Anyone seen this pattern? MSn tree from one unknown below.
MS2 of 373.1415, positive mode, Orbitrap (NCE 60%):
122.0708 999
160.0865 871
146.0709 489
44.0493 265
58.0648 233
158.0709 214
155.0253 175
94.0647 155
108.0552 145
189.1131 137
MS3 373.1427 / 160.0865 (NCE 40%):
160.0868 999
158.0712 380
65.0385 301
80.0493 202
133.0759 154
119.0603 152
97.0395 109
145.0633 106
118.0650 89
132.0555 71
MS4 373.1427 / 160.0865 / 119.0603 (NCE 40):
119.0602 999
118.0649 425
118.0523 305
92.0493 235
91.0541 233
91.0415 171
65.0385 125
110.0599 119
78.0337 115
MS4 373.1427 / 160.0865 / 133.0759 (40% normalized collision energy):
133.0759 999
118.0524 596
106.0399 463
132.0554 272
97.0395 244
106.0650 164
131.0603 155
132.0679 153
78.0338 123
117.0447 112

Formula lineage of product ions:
C19H22ClN4O2+, minus C10H12ClNO2 gives C9H10N3+, minus C2H3N gives C7H7N2+
C19H22ClN4O2+, minus C10H12ClNO2 gives C9H10N3+, minus CHN gives C8H9N2+
Question: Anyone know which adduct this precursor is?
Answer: [M+H]+
Question: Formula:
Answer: C19H21ClN4O2
Question: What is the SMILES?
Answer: Cc1cc(OCC(=O)N2CC3CN(c4ncccn4)CC3C2)ccc1Cl
